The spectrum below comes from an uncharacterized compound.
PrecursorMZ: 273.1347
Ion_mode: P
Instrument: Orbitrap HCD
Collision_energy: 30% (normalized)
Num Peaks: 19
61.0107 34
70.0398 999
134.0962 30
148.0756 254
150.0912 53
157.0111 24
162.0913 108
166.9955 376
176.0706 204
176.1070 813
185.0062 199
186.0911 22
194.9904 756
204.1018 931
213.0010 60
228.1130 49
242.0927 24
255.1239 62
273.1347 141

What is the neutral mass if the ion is [M+H]+? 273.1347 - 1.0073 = 272.1274 Da.
9 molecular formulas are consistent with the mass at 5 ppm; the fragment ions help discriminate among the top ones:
C14H16N4O2 +0.4 ppm, 71%
C9H17ClN8 +3.5 ppm, 39%
C11H17FN4O3 -3.8 ppm, 64%
C14H16N4O2 accounts for the largest share of fragment intensity and is selected (+0.4 ppm, RDBE 9).
Assign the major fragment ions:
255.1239 C14H15N4O+, loss of water (H2O)
204.1018 C12H14NO2+, loss of C2H3N3
176.1070 C11H14NO+, loss of C3H3N3O
176.0706 C10H10NO2+, loss of C4H7N3
162.0913 C10H12NO+, loss of C4H5N3O
150.0912 C9H12NO+, loss of C5H5N3O
148.0756 C9H10NO+, loss of C5H7N3O
70.0398 C2H4N3+, loss of C12H13NO2
Q: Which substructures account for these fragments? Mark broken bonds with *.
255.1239 *c1cccc2c1N(C(=O)C(C)n1cncn1)CCC2
204.1018 *C(C)C(=O)N1CCCc2cccc(O)c21
176.0706 *C(=O)N1CCCc2cccc(O)c21
162.0913 *C(=O)N1CCCc2cccc(*)c21
Match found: C14H16N4O2 / n1cnn(C(C)C(=O)N2CCCc3cccc(O)c32)c1
Stereochemistry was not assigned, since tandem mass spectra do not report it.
